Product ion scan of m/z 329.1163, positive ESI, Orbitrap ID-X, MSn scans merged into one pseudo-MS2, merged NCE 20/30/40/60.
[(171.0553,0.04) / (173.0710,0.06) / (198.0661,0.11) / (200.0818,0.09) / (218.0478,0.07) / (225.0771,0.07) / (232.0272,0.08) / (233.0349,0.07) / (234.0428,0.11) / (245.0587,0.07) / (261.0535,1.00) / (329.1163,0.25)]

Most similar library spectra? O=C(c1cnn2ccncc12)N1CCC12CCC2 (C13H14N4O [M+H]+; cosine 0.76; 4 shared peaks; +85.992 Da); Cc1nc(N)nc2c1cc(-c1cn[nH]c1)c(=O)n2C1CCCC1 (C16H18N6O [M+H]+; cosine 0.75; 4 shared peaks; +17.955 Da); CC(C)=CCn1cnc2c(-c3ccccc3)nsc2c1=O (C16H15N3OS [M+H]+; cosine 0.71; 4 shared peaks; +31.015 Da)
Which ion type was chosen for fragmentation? [M+H]+
Exact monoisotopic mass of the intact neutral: 328.1091
Formulas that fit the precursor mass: C12H22F2N2O2S2 (-0.2 ppm), C17H17ClN4O (-0.2 ppm), C16H17N4O2P (+0.3 ppm), C13H22ClFO6 (+0.4 ppm), C11H18F2N2O7 (+2.5 ppm); 33 CHNOPSFCl formulas within 5 ppm
What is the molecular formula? C17H17ClN4O
Annotate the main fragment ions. 261.0535 C12H10ClN4O+; 234.0428 C11H9ClN3O+; 198.0661 C11H8N3O+
Top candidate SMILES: CN1C(=O)c2ccccc2N(C2CCCC2)c2nc(Cl)ncc21
